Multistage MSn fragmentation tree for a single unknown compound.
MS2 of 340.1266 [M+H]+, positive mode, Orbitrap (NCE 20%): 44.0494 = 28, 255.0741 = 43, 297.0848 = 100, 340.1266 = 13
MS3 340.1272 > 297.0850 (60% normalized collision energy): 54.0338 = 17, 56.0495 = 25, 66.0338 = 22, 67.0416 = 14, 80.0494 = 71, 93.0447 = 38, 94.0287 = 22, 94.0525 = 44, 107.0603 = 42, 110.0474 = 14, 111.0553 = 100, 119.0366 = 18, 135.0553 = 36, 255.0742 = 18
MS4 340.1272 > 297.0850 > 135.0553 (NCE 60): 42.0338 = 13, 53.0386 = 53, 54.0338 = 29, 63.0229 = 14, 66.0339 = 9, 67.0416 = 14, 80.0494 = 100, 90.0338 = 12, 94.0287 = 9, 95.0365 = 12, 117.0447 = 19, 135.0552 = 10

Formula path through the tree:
C16H17F3N3O2+ -(C2H5N)-> C14H12F3N2O2+ -(C7H5F3O)-> C7H7N2O+
{"formula": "C16H16F3N3O2", "smiles": "CC(N)CC(=O)Nc1ccc(Oc2ccc(C(F)(F)F)cc2)nc1"}
